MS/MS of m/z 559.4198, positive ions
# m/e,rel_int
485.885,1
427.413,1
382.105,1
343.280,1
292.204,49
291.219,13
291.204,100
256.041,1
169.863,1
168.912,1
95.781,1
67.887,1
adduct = [2M+Na]+
formula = C15H28N2O2
fragments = 291.204 C15H28N2NaO2+
instrument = Bruker timsTOF Pro 2
collision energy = 40 eV
ccs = 238.7
